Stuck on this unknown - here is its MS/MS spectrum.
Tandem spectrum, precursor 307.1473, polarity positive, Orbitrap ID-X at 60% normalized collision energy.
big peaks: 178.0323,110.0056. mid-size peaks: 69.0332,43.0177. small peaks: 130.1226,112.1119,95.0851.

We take [M+H]+, so the intact neutral weighs 307.1473 - 1.0073 = 306.1400 Da.
Q: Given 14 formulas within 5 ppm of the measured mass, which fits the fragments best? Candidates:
C16H22N2O2S -0.6 ppm, 100%
C11H23ClN6S +2.2 ppm, 85%
C13H23FN2O3S -4.3 ppm, 77%
For C16H22N2O2S, m/z 43.0177 corresponds to C2H3O+; C11H23ClN6S offers no such fragment.
Most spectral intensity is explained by C16H22N2O2S; it sits at -0.6 ppm with RDBE 7.
Which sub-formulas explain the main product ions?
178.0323 C9H8NOS+, loss of C7H15NO
69.0332 C4H5O+, loss of C12H18N2OS
43.0177 C2H3O+, loss of C14H20N2OS
Parts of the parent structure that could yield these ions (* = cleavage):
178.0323 *Cc1nc(-c2cccs2)oc1C
So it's Cc1oc(-c2cccs2)nc1CN1CCCC(CCO)C1, which fits C16H22N2O2S.
